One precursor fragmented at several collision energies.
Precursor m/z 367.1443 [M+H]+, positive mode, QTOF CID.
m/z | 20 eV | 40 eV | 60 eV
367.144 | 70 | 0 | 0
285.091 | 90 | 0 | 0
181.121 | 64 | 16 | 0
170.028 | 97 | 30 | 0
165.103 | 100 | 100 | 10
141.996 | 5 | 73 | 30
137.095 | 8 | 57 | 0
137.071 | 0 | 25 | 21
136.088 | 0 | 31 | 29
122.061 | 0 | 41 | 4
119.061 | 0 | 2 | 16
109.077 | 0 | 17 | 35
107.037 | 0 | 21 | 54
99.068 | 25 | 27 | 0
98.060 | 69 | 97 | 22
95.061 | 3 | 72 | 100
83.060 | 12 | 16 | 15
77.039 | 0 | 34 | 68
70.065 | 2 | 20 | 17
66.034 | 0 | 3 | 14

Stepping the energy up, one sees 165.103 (C9H13N2O+) lose its lead to 95.061 (C5H7N2+).
- Product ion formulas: 285.091 C12H17N2O4S+, 170.028 C7H8NO2S+, 165.103 C9H13N2O+, 141.996 C5H4NO2S+, 137.071 C7H9N2O+, 136.088 C7H10N3+, 122.061 C7H8NO+, 119.061 C7H7N2+
- Chemical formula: C16H22N4O4S
- Structure, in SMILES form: CCOc1ccc(S(=O)(=O)NC2CCCOC2c2cnn(C)c2)cn1
- Compound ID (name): 6-ethoxy-N-[(2R,3S)-2-(1-methyl-1H-pyrazol-4-yl)oxan-3-yl]pyridine-3-sulfonamide
